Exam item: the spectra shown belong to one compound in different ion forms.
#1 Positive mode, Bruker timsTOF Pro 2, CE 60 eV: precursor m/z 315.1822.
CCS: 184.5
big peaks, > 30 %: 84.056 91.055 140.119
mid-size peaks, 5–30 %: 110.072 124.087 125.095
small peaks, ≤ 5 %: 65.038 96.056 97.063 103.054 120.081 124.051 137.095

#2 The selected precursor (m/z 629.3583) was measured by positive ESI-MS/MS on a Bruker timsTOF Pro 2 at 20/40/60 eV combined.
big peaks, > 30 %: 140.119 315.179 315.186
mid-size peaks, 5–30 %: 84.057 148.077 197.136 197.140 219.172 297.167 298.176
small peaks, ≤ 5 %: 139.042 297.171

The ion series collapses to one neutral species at 314.1749 from 315.1822 as [M+H]+; 314.1755 from 629.3583 as [2M+H]+.
1. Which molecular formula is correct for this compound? C17H22N4O2
2. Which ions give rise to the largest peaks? from the [2M+H]+ precursor, 297.171 C17H21N4O+, 197.140 C9H17N4O+, 148.077 C9H10NO+, 140.119 C7H14N3+, 84.057 C3H6N3+
3. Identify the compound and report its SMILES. CC(C)(C)c1cc(NC(=O)CNC(=O)Cc2ccccc2)[nH]n1
